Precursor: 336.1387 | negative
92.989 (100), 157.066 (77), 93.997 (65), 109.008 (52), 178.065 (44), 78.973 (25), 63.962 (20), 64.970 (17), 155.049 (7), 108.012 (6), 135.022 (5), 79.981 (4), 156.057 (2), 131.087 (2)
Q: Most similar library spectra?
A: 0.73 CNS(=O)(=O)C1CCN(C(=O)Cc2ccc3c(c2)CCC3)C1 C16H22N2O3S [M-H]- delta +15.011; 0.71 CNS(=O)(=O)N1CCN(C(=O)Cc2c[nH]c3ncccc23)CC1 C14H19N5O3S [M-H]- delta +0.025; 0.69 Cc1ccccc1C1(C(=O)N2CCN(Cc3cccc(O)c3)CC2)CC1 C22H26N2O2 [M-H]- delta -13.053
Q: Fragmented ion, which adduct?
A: [M-H]-
Q: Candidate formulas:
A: C16H23N3O3S (-0.1 ppm), C9H17F6N7 (+3.0 ppm), C13H24FN3O4S (-3.5 ppm), C13H22ClF2N5O (-6.3 ppm); 48 CHNOPSFCl formulas within 10 ppm
Q: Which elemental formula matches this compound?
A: C16H23N3O3S
Q: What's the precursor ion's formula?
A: C16H22N3O3S-
Q: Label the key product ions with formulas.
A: 178.065 C5H12N3O2S-, 157.066 C11H9O-, 109.008 CH5N2O2S-, 93.997 CH4NO2S-, 92.989 CH3NO2S-
Q: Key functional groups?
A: amide; sulfonamide; benzene ring; piperazine
Q: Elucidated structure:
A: CNS(=O)(=O)N1CCN(C(=O)Cc2ccc3c(c2)CCC3)CC1
Q: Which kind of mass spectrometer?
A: Bruker timsTOF Pro 2
Q: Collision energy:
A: 60 eV
Q: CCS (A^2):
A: 186.6
